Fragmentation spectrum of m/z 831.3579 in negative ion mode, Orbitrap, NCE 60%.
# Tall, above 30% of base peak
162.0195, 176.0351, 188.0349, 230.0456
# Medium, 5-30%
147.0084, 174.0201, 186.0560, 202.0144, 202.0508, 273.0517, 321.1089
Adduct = [M-H]-
Formula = C43H48N10O8
Smiles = CC(=O)c1c(C)c2cnc(Nc3ccc(N4CCN(CCCCNC(=O)COc5cccc6c5C(=O)N(C5CCC(=O)NC5=O)C6=O)CC4)cn3)nc2n(C2CCCC2)c1=O
Name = BSJ-03-204
